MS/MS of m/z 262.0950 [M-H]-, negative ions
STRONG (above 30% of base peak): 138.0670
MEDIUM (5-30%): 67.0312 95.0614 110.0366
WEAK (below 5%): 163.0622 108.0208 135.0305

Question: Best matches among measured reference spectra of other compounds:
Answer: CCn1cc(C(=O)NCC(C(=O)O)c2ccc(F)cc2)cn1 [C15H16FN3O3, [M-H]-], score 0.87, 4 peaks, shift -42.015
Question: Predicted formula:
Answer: C11H13N5O3
Question: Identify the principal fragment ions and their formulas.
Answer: 138.0670 C6H8N3O-; 110.0366 C4H4N3O-; 95.0614 C5H7N2-; 67.0312 C3H3N2-
Question: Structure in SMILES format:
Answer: CCn1nccc1C(=O)Nc1ccn(CC(=O)O)n1
Question: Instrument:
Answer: Bruker timsTOF Pro 2
Question: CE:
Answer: 40 eV
Question: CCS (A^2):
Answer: 169.4
